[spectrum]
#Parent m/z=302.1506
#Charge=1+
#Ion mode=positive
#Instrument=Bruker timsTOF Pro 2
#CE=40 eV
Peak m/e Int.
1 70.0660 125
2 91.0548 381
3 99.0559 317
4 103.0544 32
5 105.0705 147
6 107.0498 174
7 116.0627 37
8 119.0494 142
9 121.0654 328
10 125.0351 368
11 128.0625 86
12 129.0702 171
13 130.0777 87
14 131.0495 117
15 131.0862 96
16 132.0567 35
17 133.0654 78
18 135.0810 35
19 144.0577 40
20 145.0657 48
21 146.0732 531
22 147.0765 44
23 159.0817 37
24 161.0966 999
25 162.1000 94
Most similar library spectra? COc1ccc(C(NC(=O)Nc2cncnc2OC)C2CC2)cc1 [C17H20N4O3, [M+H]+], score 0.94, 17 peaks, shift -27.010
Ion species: [M+H]+
Calculate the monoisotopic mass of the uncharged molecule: 301.1426
Which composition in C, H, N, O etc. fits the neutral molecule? C16H19N3O3
What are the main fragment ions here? 161.0966 C11H13O+, 146.0732 C8H8N3+, 129.0702 C10H9+, 125.0351 C5H5N2O2+, 121.0654 C8H9O+, 107.0498 C7H7O+, 99.0559 C4H7N2O+, 91.0548 C7H7+
Which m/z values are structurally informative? 91.0548 = benzyl/tropylium; 70.0660 = pyrrolinium (proline/pyrrolidine immonium)
Can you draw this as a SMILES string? COc1ccc(C2CCCN2C(=O)Nc2cc(C)on2)cc1
